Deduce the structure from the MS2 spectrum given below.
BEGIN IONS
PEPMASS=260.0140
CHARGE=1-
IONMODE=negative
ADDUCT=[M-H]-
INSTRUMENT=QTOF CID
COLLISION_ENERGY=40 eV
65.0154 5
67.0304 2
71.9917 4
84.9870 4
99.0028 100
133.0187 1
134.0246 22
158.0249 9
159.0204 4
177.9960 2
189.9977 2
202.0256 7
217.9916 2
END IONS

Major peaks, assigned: 159.0204 C8H3N2O2-, 134.0246 C7H4NO2-, 99.0028 C3H3N2S-
Which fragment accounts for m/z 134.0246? C7H4NO2-
Neutral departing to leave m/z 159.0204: C3H3NOS
What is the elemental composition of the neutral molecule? C11H7N3O3S
Number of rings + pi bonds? 10
Which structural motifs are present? amide, benzene ring, thiazole
2D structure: O=C(Nc1nccs1)c1cccc2[nH]c(=O)oc12
